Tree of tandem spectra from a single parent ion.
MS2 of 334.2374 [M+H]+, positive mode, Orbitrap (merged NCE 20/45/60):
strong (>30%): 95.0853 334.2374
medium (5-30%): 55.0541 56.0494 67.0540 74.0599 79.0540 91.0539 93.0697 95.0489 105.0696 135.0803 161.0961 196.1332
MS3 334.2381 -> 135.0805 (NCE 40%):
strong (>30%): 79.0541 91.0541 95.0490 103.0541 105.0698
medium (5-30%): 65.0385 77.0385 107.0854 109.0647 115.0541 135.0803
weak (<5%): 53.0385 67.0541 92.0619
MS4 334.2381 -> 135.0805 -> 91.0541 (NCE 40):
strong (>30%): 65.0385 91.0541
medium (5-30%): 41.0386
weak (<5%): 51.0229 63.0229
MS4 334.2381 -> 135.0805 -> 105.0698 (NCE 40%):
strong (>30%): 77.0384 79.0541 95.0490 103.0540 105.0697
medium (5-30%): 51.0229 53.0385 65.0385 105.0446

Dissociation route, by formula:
C20H32NO3+ -(C11H21NO2)-> C9H11O+ -(C2H4O)-> C7H7+
C20H32NO3+ -(C11H21NO2)-> C9H11O+ -(CH2O)-> C8H9+
FORMULA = C20H31NO3
SMILES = C12(CCCC1NCC(O)COc1c(C)cccc1C)CCOCC2
